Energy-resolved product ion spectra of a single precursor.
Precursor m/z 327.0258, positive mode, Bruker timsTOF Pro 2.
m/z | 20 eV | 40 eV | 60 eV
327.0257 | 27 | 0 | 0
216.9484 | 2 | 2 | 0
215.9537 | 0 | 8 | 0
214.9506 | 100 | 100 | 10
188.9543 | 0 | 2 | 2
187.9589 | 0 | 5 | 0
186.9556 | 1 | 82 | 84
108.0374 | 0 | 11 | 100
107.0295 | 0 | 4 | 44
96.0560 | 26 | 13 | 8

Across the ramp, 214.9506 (C8H5BrFO+) is the base peak at the low end and 108.0374 (C7H5F+) at the high end.
ADDUCT	[M+H]+
FRAGMENTS	214.9506 C8H5BrFO+, 186.9556 C7H5BrF+, 108.0374 C7H5F+, 107.0295 C7H4F+, 96.0560 C4H6N3+
FORMULA	C12H12BrFN4O
SMILES	Cc1c(Br)cc(F)cc1C(=O)NC(C)c1nc[nH]n1
NAME	3-bromo-5-fluoro-2-methyl-N-[1-(1H-1,2,4-triazol-3-yl)ethyl]benzamide
